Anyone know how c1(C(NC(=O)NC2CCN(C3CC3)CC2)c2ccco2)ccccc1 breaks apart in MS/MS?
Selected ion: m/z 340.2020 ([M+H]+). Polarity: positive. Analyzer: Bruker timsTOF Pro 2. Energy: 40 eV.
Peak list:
124.113 6 C8H14N+
127.055 4 C10H7+
128.063 9 C10H8+
129.071 10 C10H9+
157.066 100 C11H9O+
167.119 5 C9H15N2O+
Collision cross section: 184.6
